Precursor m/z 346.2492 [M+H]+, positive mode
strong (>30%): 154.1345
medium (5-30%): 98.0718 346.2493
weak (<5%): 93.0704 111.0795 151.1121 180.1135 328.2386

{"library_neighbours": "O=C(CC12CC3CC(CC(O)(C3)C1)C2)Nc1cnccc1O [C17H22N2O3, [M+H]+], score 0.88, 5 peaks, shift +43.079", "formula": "C20H31N3O2", "fragments": "180.1135 C9H14N3O+, 154.1345 C8H16N3+, 151.1121 C10H15O+, 98.0718 C4H8N3+", "smiles": "CC(C)Cc1cc(NC(=O)CC23CC4CC(CC(O)(C4)C2)C3)n(C)n1", "instrument": "Bruker timsTOF Pro 2", "collision_energy": "40 eV", "ccs": "194.1"}
